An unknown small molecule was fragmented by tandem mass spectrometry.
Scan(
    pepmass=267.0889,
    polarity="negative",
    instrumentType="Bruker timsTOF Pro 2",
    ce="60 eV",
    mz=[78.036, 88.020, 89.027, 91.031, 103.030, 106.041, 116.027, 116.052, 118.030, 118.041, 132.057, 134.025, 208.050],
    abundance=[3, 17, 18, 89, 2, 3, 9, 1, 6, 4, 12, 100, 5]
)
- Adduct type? [M-H]-
- MolecularFormula: C14H12N4O2
- RDBE: 11
- Identify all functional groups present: amide, phenol, benzene ring, pyridine
- What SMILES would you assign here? Cc1nnc2ccc(C(=O)Nc3ccccc3O)cn12
- Putative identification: N-(2-hydroxyphenyl)-3-methyl-[1,2,4]triazolo[4,3-a]pyridine-6-carboxamide
